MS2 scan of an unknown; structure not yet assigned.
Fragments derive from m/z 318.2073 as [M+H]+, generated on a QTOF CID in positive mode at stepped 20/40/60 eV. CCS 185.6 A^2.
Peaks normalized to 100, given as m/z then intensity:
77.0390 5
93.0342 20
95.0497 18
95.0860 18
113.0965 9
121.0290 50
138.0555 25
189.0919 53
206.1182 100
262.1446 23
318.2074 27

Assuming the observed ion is [M+H]+, M is 318.2073 - 1.0073 = 317.2000 Da.
We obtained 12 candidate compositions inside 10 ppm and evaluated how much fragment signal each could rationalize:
C12H27N7OS +0.8 ppm, 38%
C19H27NO3 +2.9 ppm, 100%
C14H28ClN5O +5.6 ppm, 77%
C13H28N5O2P +6.2 ppm, 30%
Preferred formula C19H27NO3 -- +2.9 ppm, RDBE 7, strongest fragment support.
Observed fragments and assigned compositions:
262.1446 C15H20NO3+, loss of C4H8
206.1182 C12H16NO2+, loss of C7H12O
189.0919 C12H13O2+, loss of C7H15NO
138.0555 C7H8NO2+, loss of C12H20O
121.0290 C7H5O2+, loss of C12H23NO
95.0497 C6H7O+, loss of C13H21NO2
93.0342 C6H5O+, loss of C13H23NO2
Fragment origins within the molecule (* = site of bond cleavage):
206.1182 *NC(=O)c1cccc(OC2CCCC2)c1
189.0919 *C(=O)c1cccc(OC2CCCC2)c1
121.0290 *Oc1cccc(C(*)=O)c1
93.0342 *Oc1cccc(*)c1
Pretty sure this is CC1(C)CC(NC(=O)c2cccc(OC3CCCC3)c2)CCO1 - formula checks out as C19H27NO3.
